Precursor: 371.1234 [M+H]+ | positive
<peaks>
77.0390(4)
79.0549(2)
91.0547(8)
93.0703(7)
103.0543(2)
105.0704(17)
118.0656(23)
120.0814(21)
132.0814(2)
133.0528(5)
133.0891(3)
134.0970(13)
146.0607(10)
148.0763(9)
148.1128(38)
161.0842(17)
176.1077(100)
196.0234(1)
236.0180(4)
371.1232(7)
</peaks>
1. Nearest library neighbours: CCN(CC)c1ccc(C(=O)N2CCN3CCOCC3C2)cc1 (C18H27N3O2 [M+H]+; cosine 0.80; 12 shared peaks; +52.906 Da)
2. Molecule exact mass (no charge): 370.1151
3. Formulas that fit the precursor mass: C20H19FN2O2S (+2.7 ppm), C16H23Cl2F3N2 (-7.9 ppm), C11H20ClF5N4O2 (-9.1 ppm); 123 CHNOPSFCl formulas within 10 ppm
4. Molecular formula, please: C20H19FN2O2S
5. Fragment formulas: 133.0528 C8H7NO+; 118.0656 C8H8N+; 105.0704 C8H9+; 93.0703 C7H9+; 91.0547 C7H7+
6. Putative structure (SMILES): Cc1ccccc1N(CC)C(=O)Cn1c(-c2ccccc2F)csc1=O
7. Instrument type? Bruker timsTOF Pro 2
8. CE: stepped 20/40/60 eV
9. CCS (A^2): 186.3
